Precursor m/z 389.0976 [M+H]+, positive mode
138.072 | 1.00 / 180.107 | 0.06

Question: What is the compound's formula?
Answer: C19H17FN2O4S
Question: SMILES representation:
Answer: O=c1ccc2cc(S(=O)(=O)N3CCN(c4ccccc4F)CC3)ccc2o1
Question: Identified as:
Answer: 6-{[4-(2-fluorophenyl)piperazin-1-yl]sulfonyl}-2H-chromen-2-one
Question: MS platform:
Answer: Bruker timsTOF Pro 2
Question: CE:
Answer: 40 eV
Question: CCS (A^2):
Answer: 190.0
